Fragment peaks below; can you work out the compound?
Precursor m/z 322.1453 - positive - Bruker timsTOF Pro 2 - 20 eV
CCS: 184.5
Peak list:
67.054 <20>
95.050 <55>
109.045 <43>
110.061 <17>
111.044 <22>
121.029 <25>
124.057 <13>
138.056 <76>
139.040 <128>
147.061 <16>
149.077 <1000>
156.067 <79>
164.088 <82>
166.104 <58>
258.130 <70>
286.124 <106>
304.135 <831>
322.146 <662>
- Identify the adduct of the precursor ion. [M+H]+
- Give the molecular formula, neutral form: C17H20FNO4
- Structure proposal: O=C(NC1CC(c2ccccc2F)C1)C1=CC(O)C(O)C(O)C1
